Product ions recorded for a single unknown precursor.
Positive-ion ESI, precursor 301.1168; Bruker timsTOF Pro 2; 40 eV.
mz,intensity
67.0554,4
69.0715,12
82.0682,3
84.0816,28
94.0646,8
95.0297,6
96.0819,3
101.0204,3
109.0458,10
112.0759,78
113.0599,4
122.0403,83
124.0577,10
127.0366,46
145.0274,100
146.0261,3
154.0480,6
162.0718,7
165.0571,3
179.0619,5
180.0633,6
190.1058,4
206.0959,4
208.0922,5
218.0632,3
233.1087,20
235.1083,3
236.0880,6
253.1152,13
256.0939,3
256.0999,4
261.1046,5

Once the [M+H]+ adduct is accounted for, M = 301.1168 - 1.0073 = 300.1095 Da.
Only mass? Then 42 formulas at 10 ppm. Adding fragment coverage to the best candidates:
C9H13FN8O3 +0.2 ppm, 97%
C14H15F3N2O2 +3.2 ppm, 96%
C9H16N8O2S -7.2 ppm, 92%
C7H12F4N8O +8.3 ppm, 81%
Candidates C14H15F3N2O2 and C9H13FN8O3 explain the spectrum equally; C14H15F3N2O2 is correct (+3.2 ppm, RDBE 7).
Assign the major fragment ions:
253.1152 C13H15F2N2O+, loss of CHFO
236.0880 C13H12F2NO+, loss of CH4FNO
233.1087 C13H14FN2O+, loss of CH2F2O
112.0759 C6H10NO+, loss of C8H6F3NO
94.0646 C6H8N+, loss of C8H8F3NO2
84.0816 C5H10N+, loss of C9H6F3NO2; tetrahydropyridinium (piperidine type)
69.0715 C5H9+, loss of C9H7F3N2O2
Which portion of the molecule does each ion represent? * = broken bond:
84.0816 *C1CCCN(*)C1
The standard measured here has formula C14H15F3N2O2 and structure NC(=O)C1CCCN(C(=O)C(F)(F)c2ccc(F)cc2)C1.
